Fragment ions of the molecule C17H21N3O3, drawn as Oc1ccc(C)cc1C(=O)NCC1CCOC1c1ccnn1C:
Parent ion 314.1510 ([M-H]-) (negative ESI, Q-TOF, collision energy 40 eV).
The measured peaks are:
105.034 10 C7H5O-
106.041 6
107.050 100 C7H7O-
121.077 2 C7H9N2-
132.046 36 C8H6NO-
135.045 2 C8H7O2-
150.056 52 C8H8NO2-
284.139 5 C16H18N3O2-
314.150 49 C17H20N3O3-
CCS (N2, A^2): 177.4
